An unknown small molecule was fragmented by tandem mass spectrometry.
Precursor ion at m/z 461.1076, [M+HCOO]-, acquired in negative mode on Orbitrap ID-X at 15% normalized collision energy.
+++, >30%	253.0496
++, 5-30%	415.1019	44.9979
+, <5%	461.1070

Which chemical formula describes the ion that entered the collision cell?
C22H21O11-
Determine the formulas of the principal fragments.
415.1019 C21H19O9-; 253.0496 C15H9O4-; 44.9979 CHO2-
Q: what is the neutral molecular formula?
C21H20O9
What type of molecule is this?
Phenylpropanoids and polyketides > Isoflavonoids > Isoflavonoid O-glycosides
Present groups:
phenol; alcohol; glycoside; benzene ring
Connectivity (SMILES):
O=c1c(-c2ccc(O)cc2)coc2cc(OC3OC(CO)C(O)C(O)C3O)ccc12
Q: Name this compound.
Daidzin
What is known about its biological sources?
Glycine max, Pueraria montana, Trifolium pratense and others
